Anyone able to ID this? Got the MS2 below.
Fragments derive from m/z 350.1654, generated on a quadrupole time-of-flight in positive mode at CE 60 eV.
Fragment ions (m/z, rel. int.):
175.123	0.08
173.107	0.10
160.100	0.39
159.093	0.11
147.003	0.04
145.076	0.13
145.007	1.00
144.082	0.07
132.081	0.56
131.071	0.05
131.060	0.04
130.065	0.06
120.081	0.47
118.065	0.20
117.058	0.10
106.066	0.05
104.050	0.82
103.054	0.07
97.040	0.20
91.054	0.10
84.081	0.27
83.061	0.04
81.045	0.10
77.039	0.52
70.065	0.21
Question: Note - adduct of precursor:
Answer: [M+H]+
Question: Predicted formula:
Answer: C16H23N5O2S
Question: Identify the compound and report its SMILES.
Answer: Cn1cc(S(=O)(=O)NCCN2CCN(c3ccccc3)CC2)cn1
